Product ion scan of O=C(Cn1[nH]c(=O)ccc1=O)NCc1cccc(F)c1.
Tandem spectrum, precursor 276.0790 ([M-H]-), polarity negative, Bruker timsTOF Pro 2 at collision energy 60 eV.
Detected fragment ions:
95.0305:28[C6H4F-] 95.0335:22 96.0072:5[C4H2NO2-] 96.0104:18 97.0293:4 109.0442:4[C7H6F-] 110.0133:3 111.0197:100[C4H3N2O2-]
CCS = 163.8
